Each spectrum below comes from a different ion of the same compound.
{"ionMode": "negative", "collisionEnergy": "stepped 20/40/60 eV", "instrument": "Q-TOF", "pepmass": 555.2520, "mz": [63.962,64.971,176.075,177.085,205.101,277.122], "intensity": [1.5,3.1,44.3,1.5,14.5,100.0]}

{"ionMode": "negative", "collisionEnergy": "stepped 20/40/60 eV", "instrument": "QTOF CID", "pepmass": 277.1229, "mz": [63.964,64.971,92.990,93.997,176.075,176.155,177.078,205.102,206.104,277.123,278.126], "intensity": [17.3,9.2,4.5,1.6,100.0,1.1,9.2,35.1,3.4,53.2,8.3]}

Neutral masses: 278.1296 from 555.2520 as [2M-H]-, 278.1302 from 277.1229 as [M-H]-.
Which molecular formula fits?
C11H22N2O4S
Label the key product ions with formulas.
from the [M-H]- precursor, 205.102 C8H17N2O2S-; 176.075 C7H14NO2S-; 92.990 CH3NO2S-; 64.971 HO2S-; 63.964 O2S-
Output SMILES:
C1CC(CC)CCN1S(=O)(=O)N(C)C(C)C(=O)O
